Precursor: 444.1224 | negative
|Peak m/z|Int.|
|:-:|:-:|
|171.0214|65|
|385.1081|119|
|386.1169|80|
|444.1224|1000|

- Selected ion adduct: [M-H]-
- Formula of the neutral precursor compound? C23H24ClNO6
- Which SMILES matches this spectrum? CCOc1cc(C2C3=C(CCCC3=O)NC3=C2C(=O)CCC3)cc(Cl)c1OCC(=O)O
- MS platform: Orbitrap ID-X
- Which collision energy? NCE 20%
